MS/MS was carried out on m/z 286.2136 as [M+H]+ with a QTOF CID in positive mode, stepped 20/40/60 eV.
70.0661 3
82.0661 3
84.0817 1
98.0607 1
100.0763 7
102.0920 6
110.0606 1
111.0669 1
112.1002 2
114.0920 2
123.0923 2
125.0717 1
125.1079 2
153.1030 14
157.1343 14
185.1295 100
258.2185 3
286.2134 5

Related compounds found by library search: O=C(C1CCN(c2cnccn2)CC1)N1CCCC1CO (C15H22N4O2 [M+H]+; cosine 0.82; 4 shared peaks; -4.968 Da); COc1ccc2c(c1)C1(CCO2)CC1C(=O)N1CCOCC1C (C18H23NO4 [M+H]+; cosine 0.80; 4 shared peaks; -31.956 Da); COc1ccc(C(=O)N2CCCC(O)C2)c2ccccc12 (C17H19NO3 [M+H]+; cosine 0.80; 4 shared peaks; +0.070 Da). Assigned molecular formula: C14H27N3O3. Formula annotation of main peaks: 185.1295 C9H17N2O2+, 157.1343 C8H17N2O+, 153.1030 C8H13N2O+, 102.0920 C5H12NO+, 100.0763 C5H10NO+. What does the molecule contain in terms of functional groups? amide; lactam; methoxy; tertiary amine; piperazine. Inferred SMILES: COCCN1CCN(C(C)C(=O)N(C)C(C)C)CC1=O. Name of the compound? 2-[4-(2-methoxyethyl)-3-oxopiperazin-1-yl]-N-methyl-N-(propan-2-yl)propanamide.
